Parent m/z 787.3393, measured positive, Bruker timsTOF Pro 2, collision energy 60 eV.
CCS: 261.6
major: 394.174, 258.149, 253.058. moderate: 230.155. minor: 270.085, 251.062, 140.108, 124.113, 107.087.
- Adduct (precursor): [2M+H]+
- Monoisotopic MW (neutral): 393.1664
- So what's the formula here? C20H22F3N3O2
- Translate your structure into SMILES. O=C(c1ccc(Cn2ccc(C(F)(F)F)n2)cc1)N1CCC2(CO)CCCC12
